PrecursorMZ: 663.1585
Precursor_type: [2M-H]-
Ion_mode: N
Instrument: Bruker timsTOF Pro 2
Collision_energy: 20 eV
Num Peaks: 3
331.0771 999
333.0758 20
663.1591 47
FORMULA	C16H16N2O4S
